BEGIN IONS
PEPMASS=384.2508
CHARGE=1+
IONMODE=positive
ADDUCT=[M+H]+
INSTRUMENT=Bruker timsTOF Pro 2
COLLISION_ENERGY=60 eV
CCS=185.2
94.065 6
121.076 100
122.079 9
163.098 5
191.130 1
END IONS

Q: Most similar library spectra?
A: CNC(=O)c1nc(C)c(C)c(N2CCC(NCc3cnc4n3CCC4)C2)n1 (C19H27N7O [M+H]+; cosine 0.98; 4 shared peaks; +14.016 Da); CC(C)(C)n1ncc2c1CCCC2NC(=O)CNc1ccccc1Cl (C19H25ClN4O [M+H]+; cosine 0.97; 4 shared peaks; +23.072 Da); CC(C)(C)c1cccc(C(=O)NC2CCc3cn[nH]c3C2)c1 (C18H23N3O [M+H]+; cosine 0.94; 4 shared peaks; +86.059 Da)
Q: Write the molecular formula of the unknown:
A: C20H29N7O
Q: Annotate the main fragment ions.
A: 163.098 C8H11N4+, 121.076 C7H9N2+
Q: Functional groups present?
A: amide; secondary amine; pyrrolidine; imidazole; pyrimidine
Q: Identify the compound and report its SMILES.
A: Cc1nc(C(=O)N(C)C)nc(N2CCC(NCc3cnc4n3CCC4)C2)c1C
